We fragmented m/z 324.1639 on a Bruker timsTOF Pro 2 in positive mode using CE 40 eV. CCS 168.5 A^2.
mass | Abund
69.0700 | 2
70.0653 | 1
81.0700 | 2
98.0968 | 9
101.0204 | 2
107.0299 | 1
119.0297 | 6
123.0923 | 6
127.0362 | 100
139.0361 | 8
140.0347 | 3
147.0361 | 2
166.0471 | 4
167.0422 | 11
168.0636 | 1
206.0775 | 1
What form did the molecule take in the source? [M+H]+. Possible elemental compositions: C12H20F3N5O2 (-0.9 ppm), C7H21ClF3N9 (+1.8 ppm), C15H19F2N5O (+2.7 ppm), C12H23F2N5OS (-7.8 ppm), C14H21N5O4 (-8.4 ppm); 25 CHNOPSFCl formulas within 10 ppm. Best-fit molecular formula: C15H19F2N5O. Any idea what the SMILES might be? COC1CCN(c2nnnn2Cc2cc(F)ccc2F)CC1C.
